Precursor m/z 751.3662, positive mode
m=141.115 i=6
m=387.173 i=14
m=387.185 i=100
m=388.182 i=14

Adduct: [2M+Na]+
Neutral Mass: 364.1899
Formula: C21H24N4O2
Smiles: CCN(CCNC(=O)c1ccc(-c2nnc(C)o2)cc1)c1ccccc1C
Instrument: Bruker timsTOF Pro 2
Collision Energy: 20 eV
